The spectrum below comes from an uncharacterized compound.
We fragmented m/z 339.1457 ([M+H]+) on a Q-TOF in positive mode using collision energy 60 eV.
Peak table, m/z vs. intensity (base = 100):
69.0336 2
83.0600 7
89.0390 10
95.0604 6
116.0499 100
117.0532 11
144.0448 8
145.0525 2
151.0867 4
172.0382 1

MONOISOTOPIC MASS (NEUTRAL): 338.1379
Formula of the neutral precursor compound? C18H18N4O3
What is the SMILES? Cn1nccc1C1OCCC1NC(=O)c1cc(O)nc2ccccc12
